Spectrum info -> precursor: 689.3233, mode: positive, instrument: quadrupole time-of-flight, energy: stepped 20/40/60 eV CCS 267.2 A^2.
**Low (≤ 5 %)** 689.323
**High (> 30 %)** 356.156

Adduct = [2M+Na]+
Formula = C15H22F3N3O2
Precursor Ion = C30H44F6N6NaO4+
